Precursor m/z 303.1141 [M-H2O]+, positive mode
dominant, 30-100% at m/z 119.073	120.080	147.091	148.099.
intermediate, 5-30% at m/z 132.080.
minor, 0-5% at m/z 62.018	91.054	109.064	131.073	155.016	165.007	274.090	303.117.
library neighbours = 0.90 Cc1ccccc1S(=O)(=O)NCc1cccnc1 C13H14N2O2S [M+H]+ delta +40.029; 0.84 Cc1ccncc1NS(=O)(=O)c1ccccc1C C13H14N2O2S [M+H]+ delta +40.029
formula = C14H19N5O2S
precursor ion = C14H17N5OS+
instrument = Orbitrap ID-X
collision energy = NCE 30
